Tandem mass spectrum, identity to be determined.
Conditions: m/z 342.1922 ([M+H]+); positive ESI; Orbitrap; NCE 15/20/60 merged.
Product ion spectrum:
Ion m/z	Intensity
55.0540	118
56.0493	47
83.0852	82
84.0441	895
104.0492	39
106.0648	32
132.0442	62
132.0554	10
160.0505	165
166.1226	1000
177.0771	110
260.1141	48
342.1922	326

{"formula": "C18H23N5O2", "groups": "amide; lactam; benzene ring", "smiles": "Cn1nnc2cc(C(=O)NC3CC(=O)N(C4CCCCC4)C3)ccc21"}
